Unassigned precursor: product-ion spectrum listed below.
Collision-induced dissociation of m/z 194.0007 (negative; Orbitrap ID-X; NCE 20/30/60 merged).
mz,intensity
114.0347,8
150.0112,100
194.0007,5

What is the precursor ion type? [M-H]-. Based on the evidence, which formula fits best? C9H6ClNO2. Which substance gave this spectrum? 5-Chloroindole-2-carboxylic acid. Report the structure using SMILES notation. O=C(O)c1cc2cc(Cl)ccc2[nH]1.
